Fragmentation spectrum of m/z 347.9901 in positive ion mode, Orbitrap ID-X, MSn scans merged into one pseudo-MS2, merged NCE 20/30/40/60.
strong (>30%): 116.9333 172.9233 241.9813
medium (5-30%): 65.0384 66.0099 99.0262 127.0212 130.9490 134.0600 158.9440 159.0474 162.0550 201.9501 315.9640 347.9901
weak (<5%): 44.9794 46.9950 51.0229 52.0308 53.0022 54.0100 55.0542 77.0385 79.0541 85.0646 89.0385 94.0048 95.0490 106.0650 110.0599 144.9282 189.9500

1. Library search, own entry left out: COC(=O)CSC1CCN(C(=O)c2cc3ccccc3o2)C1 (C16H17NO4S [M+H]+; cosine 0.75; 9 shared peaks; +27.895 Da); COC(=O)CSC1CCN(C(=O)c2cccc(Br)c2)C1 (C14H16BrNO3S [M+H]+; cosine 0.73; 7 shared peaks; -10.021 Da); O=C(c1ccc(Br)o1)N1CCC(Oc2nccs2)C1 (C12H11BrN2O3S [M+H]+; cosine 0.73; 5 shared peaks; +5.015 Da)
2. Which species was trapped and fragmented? [M+H]+
3. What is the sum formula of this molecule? C12H14BrNO4S
4. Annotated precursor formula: C12H15BrNO4S+
5. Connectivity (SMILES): COC(=O)CSC1CCN(C(=O)c2ccc(Br)o2)C1
